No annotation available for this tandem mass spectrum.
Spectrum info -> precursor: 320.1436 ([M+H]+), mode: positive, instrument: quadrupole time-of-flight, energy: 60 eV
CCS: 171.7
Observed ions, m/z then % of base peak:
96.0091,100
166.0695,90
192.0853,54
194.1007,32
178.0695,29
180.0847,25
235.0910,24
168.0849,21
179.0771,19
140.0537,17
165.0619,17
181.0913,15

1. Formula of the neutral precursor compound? C16H21N3O2S
2. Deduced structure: CC(C)(C)c1csc(C2CCCCN2C(=O)c2ccon2)n1
